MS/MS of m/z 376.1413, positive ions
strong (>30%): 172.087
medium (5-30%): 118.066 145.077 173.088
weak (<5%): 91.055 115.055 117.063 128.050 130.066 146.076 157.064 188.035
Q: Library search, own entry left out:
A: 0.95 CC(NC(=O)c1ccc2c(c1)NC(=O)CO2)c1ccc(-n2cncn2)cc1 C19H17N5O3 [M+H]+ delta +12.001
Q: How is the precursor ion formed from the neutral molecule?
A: [M+H]+
Q: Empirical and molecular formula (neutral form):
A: C20H17N5O3
Q: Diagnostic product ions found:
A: 91.055 = benzyl/tropylium
Q: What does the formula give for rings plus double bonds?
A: 15
Q: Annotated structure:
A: CC(NC(=O)c1ccc2c(c1)C(=O)N(C)C2=O)c1ccc(-n2cncn2)cc1
Q: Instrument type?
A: Bruker timsTOF Pro 2
Q: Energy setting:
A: 40 eV
Q: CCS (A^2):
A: 200.8
